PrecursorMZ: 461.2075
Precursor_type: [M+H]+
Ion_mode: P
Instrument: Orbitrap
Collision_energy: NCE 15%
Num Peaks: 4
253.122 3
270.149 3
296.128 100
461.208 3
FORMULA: C27H28N2O5
FRAGMENTS: 296.128 C18H18NO3+
CLASS: Organic acids and derivatives / Carboxylic acids and derivatives
SMILES: N1(C(=O)NC(Cc2ccccc2)C(=O)O)CCc2cc(OC)c(OC)cc2C1c1ccccc1
